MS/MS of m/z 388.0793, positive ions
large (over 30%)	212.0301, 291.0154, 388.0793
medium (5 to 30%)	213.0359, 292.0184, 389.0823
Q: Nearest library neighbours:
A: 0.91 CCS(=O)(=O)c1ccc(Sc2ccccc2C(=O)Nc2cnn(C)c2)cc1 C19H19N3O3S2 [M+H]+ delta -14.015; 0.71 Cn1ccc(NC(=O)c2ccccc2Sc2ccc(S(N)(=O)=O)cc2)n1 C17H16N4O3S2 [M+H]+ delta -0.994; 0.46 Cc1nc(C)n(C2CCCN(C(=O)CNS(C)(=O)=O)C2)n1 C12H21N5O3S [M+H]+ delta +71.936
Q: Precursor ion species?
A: [M+H]+
Q: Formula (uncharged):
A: C18H17N3O3S2
Q: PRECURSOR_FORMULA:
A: C18H18N3O3S2+
Q: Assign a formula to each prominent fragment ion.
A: 291.0154 C14H11O3S2+
Q: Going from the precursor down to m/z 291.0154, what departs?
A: C4H7N3
Q: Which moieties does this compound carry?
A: amide, sulfone, benzene ring, pyrazole
Q: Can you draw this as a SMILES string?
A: c1(S(C)(=O)=O)ccc(Sc2ccccc2C(=O)Nc2cnn(C)c2)cc1
Q: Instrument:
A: Bruker timsTOF Pro 2
Q: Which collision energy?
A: 20 eV
Q: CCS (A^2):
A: 177.3
